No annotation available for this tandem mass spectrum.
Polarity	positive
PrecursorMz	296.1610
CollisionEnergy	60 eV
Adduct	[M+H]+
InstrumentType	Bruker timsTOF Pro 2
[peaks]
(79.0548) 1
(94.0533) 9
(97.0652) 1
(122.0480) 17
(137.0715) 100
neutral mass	295.1532
precursor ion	C14H22N3O4+
fragments	137.0715 C7H9N2O+, 122.0480 C6H6N2O+, 94.0533 C5H6N2+
formula	C14H21N3O4
rdbe	6
groups	carboxylic acid, amide, pyrazole
name	4-({[5-(propan-2-yl)-1H-pyrazol-3-yl]formamido}methyl)oxane-4-carboxylic acid
smiles	CC(C)c1cc(C(=O)NCC2(C(=O)O)CCOCC2)n[nH]1
